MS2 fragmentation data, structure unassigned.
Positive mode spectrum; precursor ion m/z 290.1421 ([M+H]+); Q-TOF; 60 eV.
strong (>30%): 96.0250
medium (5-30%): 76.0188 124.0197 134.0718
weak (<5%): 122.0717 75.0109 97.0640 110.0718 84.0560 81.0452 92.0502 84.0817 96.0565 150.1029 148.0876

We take [M+H]+, so the intact neutral weighs 290.1421 - 1.0073 = 289.1348 Da.
formula_candidates=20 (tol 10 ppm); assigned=C14H16FN5O; error=+3.2 ppm; rdbe=9
Main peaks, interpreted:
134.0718 C7H8N3+, loss of C7H9FN2O
124.0197 C6H3FNO+, loss of C8H14N4
122.0717 C6H8N3+, loss of C8H9FN2O
96.0250 C5H3FN+, loss of C9H14N4O
Correct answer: Cc1nc(C2CCCCN2C(=O)c2cncc(F)c2)n[nH]1 with formula C14H16FN5O
